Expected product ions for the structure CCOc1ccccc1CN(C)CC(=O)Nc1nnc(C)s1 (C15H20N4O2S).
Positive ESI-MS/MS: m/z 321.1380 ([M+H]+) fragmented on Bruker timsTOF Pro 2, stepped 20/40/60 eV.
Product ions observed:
- MAJOR (30-100%): 91.0549 [C7H7+], 135.0810 [C9H11O+]
- MODERATE (5-30%): 77.0392 [C6H5+], 107.0497 [C7H7O+], 107.0861 [C8H11+], 178.1232 [C11H16NO+], 321.1390 [C15H21N4O2S+]
- MINOR (0-5%): 79.0550 [C6H7+]
